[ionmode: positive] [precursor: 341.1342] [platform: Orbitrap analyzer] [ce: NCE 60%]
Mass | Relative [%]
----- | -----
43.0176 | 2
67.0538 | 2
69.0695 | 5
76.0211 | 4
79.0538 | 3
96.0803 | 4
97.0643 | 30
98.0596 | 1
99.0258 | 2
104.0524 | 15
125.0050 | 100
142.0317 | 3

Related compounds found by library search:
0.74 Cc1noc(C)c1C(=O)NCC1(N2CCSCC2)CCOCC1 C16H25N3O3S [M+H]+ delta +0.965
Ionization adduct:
[M+H]+
Candidate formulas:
C16H24N2O2S2 (-2.9 ppm), C8H17F5N6O3 (-3.8 ppm), C13H26Cl2N4S (+4.1 ppm), C15H23ClF2O4 (+4.8 ppm), C24H20S (-4.8 ppm); 33 CHNOPSFCl formulas within 5 ppm
Which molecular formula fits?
C16H24N2O2S2
Key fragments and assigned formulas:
125.0050 C6H5OS+; 104.0524 C4H10NS+; 97.0643 C6H9O+
Structural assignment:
Cc1csc(C(=O)NCC2(N3CCSCC3)CCOCC2)c1
